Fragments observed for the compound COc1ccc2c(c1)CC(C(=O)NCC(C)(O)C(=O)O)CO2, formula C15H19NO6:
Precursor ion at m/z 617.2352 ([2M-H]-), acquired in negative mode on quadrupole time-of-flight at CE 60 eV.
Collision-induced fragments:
strong (>30%): 262.108 308.113
medium (5-30%): 118.051 124.040 148.053 163.077 206.083 244.098
weak (<5%): 100.041 175.039 177.054 207.068 218.082
